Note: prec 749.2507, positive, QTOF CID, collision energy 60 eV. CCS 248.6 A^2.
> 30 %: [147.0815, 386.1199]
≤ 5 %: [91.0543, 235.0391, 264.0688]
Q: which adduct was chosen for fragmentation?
[2M+Na]+
So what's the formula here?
C19H22FNO3S
Calculated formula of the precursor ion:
C38H44F2N2NaO6S2+
Annotate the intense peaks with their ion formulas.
91.0543 C7H7+
Q: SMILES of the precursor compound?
CC(c1ccccc1F)N(C)S(=O)(=O)CCc1ccc2c(c1)CCO2
